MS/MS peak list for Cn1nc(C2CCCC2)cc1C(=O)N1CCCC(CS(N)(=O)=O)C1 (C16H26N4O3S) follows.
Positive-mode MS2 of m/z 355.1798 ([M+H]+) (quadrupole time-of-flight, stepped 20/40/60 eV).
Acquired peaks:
# strong [>30%]
177.103, 355.181
# medium [5-30%]
109.040, 109.077
# weak [<5%]
81.071, 98.097, 163.124, 205.065
